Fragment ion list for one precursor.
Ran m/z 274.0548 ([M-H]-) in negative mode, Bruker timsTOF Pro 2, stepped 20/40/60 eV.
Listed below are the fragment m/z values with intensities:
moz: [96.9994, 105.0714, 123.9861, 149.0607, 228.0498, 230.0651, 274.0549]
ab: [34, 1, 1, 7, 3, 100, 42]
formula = C14H13NO3S
smiles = CCc1ccc(C(=O)Nc2sccc2C(=O)O)cc1
